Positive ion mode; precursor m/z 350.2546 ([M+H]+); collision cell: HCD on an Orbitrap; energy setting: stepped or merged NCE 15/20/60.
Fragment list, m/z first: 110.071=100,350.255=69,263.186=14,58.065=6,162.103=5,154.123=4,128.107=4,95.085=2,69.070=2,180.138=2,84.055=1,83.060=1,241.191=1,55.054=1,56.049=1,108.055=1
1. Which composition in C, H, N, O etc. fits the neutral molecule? C18H31N5O2
2. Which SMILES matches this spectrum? CC1Nc2ccnn2C(C)C1CCC(=O)NCC(C)N1CCOCC1
